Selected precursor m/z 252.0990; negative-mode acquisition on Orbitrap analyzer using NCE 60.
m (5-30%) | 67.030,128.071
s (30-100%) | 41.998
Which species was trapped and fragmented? [M-H]-
Computed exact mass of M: 253.1063
Chemical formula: C11H15N3O4
What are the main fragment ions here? 67.030 C3H3N2-; 41.998 CNO-
Inferred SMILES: O=C(O)Cn1cc(NC(=O)C2CCCCO2)cn1
